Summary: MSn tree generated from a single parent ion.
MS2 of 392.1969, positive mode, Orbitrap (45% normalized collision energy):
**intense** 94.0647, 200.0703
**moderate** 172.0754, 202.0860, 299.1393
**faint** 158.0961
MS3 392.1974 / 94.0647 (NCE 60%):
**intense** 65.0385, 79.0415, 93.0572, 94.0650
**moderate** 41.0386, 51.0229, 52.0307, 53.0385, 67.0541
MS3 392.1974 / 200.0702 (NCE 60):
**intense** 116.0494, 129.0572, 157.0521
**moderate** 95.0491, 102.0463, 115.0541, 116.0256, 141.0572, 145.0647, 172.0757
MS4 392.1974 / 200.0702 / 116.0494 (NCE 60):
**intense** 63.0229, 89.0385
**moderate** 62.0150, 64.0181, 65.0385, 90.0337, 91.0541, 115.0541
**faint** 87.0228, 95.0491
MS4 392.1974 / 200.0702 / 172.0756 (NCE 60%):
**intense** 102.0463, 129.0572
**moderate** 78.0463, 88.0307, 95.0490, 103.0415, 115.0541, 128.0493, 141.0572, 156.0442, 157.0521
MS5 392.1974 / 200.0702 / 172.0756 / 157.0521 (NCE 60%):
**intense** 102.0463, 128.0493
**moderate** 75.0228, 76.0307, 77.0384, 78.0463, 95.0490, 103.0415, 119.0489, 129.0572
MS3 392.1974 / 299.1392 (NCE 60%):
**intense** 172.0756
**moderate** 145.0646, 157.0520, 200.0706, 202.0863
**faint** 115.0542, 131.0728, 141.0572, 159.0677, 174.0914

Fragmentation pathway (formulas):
C23H26N3O3+, minus C17H18N2O3 gives C6H8N+
C23H26N3O3+, minus C11H16N2O gives C12H10NO2+, minus C4H4O2 gives C8H6N+
C23H26N3O3+, minus C11H16N2O gives C12H10NO2+, minus CO gives C11H10NO+, minus CH3 gives C10H7NO+
C23H26N3O3+, minus C6H7N gives C17H19N2O3+
Q: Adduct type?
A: [M+H]+
Q: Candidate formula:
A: C23H25N3O3
Q: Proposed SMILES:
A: COc1ccc2cc(C(=O)N3CCC(O)(Cc4ccncc4)CC3)c(C)nc2c1
